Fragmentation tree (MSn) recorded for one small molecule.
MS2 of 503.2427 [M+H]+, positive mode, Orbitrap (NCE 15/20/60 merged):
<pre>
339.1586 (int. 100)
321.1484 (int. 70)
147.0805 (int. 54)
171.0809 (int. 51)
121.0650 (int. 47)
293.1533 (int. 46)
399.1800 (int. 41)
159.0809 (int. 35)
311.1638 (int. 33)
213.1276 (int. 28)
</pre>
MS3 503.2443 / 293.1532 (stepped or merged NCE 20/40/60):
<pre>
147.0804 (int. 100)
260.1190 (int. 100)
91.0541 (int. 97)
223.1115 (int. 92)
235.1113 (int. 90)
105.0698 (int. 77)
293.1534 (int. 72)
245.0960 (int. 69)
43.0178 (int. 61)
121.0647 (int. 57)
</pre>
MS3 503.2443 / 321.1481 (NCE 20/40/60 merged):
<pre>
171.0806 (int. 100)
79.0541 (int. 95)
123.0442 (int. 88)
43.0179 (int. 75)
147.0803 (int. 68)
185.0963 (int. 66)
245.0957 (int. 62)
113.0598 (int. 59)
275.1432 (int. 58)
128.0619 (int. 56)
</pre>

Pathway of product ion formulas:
C28H36FO7+, minus C7H15FO4 gives C21H21O3+
{"formula": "C28H35FO7", "smiles": "CC(=O)OCC(=O)C12OC3(CCCC3)OC1CC1C3CCC4=CC(=O)C=CC4(C)C3(F)C(O)CC12C", "name": "amcinonide"}
